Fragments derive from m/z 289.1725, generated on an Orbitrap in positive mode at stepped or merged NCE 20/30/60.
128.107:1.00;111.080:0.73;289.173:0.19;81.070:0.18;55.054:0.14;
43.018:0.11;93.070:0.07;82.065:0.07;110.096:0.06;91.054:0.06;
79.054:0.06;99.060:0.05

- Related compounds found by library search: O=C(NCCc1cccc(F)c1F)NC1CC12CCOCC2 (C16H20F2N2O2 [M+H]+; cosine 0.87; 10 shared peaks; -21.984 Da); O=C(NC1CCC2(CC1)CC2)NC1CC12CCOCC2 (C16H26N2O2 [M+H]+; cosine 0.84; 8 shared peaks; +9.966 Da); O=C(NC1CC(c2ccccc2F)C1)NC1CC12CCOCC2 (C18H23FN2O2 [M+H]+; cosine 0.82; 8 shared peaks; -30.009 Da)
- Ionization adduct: [M+H]+
- Based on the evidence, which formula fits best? C14H22F2N2O2
- Fragmentation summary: 128.107 C7H14NO+; 111.080 C7H11O+; 81.070 C6H9+
- In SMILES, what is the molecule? O=C(NC1CCC(F)(F)CC1)NC1CC12CCOCC2
